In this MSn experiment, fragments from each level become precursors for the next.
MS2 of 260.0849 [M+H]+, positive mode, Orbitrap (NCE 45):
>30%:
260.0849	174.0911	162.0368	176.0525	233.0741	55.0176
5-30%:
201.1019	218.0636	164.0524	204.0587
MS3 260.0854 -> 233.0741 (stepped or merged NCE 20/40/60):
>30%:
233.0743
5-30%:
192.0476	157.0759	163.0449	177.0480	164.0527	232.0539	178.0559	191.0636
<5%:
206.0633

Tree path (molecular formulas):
C13H14N3OS+ -(CHN)-> C12H13N2OS+
formula	C13H13N3OS
smiles	CN1C(=O)CCc2cc(-c3csc(N)n3)ccc21
